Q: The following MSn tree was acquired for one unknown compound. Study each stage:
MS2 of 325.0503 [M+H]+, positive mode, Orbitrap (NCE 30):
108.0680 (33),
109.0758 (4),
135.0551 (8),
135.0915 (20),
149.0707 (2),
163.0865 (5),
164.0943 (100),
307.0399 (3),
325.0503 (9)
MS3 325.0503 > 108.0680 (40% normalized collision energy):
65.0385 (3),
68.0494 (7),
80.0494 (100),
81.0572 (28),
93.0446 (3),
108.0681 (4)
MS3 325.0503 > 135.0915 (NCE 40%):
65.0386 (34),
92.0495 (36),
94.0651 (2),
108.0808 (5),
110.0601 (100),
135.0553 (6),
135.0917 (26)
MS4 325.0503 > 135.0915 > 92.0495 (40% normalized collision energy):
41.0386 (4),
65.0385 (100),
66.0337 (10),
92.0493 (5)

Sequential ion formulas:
C15H15Cl2N2O2+ -(C9H7Cl2O2)-> C6H8N2+
C15H15Cl2N2O2+ -(C7H4Cl2O2)-> C8H11N2+ -(C2H5N)-> C6H6N+
formula	C15H14Cl2N2O2
smiles	Cc1ccnc(NC(=O)C(C)Oc2ccc(Cl)cc2Cl)c1
